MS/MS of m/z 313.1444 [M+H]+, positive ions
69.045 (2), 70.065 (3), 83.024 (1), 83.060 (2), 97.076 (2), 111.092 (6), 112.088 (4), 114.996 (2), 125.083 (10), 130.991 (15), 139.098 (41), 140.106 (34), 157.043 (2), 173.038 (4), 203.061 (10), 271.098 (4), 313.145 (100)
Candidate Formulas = C13H26Cl2N2O2 (0.0 ppm), C12H20N6O2S (+0.9 ppm), C14H18F2N4O2 (-8.5 ppm), C9H24N6O2S2 (-9.9 ppm); 37 CHNOPSFCl formulas within 10 ppm
Formula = C12H20N6O2S
Fragments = 139.098 C6H11N4+; 130.991 C3H3N2O2S+; 125.083 C5H9N4+
Smiles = CC(C)c1nc(NS(=O)(=O)c2cnn(C(C)C)c2)n(C)n1
Instrument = Bruker timsTOF Pro 2
Collision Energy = 20/40/60 eV combined
Ccs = 177.3
